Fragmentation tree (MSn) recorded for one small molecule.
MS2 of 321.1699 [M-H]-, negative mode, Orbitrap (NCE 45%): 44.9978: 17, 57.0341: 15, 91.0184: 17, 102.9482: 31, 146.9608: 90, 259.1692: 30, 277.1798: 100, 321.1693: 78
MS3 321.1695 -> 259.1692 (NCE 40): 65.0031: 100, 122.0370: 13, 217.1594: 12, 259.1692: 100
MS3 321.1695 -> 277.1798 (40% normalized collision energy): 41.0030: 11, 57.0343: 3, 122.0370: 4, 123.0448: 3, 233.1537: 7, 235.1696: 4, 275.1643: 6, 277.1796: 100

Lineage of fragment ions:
C18H25O5- -(CH2O3)-> C17H23O2-
C18H25O5- -(CO2)-> C17H25O3-
Which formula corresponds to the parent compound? C18H26O5
Tentative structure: CC1CCCC(O)CCCCCc2cc(O)cc(O)c2C(=O)O1
What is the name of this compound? Zeranol
